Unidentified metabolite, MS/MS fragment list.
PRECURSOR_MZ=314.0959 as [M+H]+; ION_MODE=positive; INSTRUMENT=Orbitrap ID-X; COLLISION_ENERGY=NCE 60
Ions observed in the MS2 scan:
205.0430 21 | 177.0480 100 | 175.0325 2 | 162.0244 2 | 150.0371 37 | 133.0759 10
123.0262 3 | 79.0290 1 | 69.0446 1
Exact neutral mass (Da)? 313.0885
Q: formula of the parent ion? C16H16N3O2S+
Peak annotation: 205.0430 C10H9N2OS+; 177.0480 C9H9N2S+
Suggest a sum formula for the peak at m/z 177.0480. C9H9N2S+
Going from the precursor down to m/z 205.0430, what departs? C6H7NO
Elemental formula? C16H15N3O2S
Note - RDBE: 11
Which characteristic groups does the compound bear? amide, phenol, benzene ring, pyridine, thiophene
Suggested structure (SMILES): Cc1cc(C)c2c(N)c(C(=O)Nc3cccc(O)c3)sc2n1
